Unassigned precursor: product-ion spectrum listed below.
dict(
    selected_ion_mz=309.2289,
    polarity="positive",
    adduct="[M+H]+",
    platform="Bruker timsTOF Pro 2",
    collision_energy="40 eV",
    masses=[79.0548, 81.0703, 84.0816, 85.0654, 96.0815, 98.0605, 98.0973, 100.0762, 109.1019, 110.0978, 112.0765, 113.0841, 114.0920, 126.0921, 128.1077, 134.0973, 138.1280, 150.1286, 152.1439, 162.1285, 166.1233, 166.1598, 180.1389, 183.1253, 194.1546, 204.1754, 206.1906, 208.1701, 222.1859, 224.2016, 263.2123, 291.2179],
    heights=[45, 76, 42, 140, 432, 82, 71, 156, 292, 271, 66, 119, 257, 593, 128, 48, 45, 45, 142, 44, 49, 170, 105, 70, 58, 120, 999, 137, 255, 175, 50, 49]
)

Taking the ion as [M+H]+, the neutral mass is 309.2289 - 1.0073 = 308.2216 Da.
10 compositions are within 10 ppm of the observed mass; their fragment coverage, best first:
C16H28N4O2 +1.3 ppm, 95%
C9H25FN10O +6.3 ppm, 86%
C13H29FN4O3 -2.4 ppm, 43%
C14H27F3N4 +9.2 ppm, 27%
C9H28N10S -0.9 ppm, 18%
Flag: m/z 166.1598 has no C9H25FN10O-derived formula; C16H28N4O2 gives C11H20N+.
The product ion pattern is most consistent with C16H28N4O2 (mass error +1.3 ppm, RDBE 5).
Fragment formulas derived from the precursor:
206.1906 C14H24N+, loss of C2H5N3O2
126.0921 C7H12NO+, loss of C9H17N3O
110.0978 C7H12N+, loss of C9H17N3O2
109.1019 C8H13+, loss of C8H16N4O2
96.0815 C6H10N+, loss of C10H19N3O2
Substructure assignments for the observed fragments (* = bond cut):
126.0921 *CN1CCCC(O)(C*)C1
109.1019 *CC1(*)CCC(C)CC1
Everything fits CC1CCC(O)(CN2CCCC(O)(Cn3ccnn3)C2)CC1, a C16H28N4O2 molecule.
